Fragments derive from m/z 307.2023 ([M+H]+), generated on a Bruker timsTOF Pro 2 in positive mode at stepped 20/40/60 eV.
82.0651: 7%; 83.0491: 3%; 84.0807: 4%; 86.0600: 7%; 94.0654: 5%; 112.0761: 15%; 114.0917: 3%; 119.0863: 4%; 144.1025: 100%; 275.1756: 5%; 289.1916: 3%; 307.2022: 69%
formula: C17H26N2O3
smiles: COC1CC(CO)N(CC(=O)NCCc2ccccc2C)C1
